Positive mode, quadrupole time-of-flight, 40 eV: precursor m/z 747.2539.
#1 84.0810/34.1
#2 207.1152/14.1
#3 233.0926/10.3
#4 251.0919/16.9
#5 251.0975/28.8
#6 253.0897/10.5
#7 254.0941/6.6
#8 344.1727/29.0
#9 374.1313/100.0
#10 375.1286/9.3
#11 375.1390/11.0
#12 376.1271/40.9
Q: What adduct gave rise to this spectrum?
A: [2M+H]+
Q: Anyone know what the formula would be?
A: C16H24ClN3O3S
Q: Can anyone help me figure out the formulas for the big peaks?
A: 84.0810 C5H10N+
Q: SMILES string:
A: CCN(C1CCN(C(=O)NCc2ccccc2Cl)CC1)S(C)(=O)=O
